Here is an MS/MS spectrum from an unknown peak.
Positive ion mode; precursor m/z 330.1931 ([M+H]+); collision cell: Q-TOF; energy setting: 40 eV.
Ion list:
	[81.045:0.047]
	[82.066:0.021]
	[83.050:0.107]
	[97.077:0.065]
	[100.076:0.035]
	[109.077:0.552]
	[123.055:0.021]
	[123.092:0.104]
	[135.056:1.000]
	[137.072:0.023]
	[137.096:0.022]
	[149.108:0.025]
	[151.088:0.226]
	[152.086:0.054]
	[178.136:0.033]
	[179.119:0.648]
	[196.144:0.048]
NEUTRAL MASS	329.1852
FORMULA	C17H23N5O2
RDBE	9
SMILES	CCn1cc(C2OCCCC2NC(=O)Nc2ccc(C)nc2)cn1
